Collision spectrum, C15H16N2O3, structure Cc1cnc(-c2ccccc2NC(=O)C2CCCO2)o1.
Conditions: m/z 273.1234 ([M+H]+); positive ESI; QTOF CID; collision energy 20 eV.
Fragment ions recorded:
mz | Relative intensity %
:-: | :-:
71.050 | 5
175.087 | 100
255.113 | 6
273.125 | 18
